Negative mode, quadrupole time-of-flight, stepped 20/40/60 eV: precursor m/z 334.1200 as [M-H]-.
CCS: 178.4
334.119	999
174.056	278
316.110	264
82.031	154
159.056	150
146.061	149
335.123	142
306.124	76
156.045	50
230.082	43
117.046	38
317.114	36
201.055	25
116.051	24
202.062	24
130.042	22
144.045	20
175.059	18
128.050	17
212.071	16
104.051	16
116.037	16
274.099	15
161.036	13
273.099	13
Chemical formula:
C19H17N3O3
Fragment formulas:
316.110 C19H14N3O2-, 174.056 C10H8NO2-, 82.031 C4H4NO-
Which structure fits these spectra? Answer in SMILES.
Cc1onc(-c2cccnc2)c1C(=O)NC1c2ccccc2CC1O
